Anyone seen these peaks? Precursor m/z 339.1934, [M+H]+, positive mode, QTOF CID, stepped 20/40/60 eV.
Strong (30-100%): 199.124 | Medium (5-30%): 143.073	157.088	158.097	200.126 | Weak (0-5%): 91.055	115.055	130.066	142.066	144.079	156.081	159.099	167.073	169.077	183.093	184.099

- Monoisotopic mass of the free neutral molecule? 338.1855
- Best-fit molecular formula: C18H22N6O
- Determine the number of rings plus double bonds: 11
- Connectivity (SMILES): Cc1ccccc1-n1nc(C)c(CN(C)C(=O)Cn2cncn2)c1C
